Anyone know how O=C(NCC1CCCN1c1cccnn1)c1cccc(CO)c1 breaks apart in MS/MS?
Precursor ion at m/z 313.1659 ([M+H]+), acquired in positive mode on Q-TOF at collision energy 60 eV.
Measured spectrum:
	89.039 1.00
	108.056 0.26
	135.045 0.23
	120.056 0.16
	162.103 0.15
	107.050 0.11
	134.071 0.11
	81.046 0.10
	77.040 0.06
	148.088 0.05
	133.065 0.03
	96.056 0.03
CCS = 178.3
